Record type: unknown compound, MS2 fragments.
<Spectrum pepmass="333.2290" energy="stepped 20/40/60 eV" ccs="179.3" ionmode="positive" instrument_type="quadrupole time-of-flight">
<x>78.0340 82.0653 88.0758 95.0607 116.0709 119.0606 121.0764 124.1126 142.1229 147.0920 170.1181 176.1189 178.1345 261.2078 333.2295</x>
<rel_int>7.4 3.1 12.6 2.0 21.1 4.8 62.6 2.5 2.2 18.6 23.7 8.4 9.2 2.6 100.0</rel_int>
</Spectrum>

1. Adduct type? [M+H]+
2. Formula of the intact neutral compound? C18H28N4O2
3. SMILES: CC(C(=O)O)N1CCCC(CN2CCN(c3ccccn3)CC2)C1
